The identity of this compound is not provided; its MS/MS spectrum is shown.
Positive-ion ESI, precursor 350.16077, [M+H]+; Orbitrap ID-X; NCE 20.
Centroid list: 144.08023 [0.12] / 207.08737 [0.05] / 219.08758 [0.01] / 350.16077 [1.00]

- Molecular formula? C19H19N5O2
- Give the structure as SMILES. Cn1c(=O)c2c(NCCc3c[nH]c4ccccc34)ccnc2n(C)c1=O
